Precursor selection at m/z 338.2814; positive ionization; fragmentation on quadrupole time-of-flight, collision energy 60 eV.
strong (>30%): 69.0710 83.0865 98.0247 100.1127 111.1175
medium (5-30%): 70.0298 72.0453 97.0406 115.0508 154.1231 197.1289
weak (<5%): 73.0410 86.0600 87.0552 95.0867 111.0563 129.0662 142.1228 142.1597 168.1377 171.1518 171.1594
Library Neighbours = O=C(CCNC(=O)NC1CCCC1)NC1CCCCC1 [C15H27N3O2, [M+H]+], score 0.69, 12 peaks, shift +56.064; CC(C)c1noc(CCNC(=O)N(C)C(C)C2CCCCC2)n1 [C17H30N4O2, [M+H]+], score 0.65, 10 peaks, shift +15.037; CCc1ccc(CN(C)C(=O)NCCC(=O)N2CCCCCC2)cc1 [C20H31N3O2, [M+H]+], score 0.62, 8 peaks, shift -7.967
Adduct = [M+H]+
Candidate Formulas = C19H35N3O2 (+3.5 ppm), C14H33F2N7 (-7.2 ppm), C24H35N (-8.4 ppm); 7 CHNOPSFCl formulas within 10 ppm
Formula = C19H35N3O2
Precursor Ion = C19H36N3O2+
Fragments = 111.1175 C8H15+, 100.1127 C6H14N+, 98.0247 C4H4NO2+, 83.0865 C6H11+, 69.0710 C5H9+
Name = N-cyclohexyl-3-{[cyclooctyl(methyl)carbamoyl]amino}propanamide
Smiles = CN(C(=O)NCCC(=O)NC1CCCCC1)C1CCCCCCC1
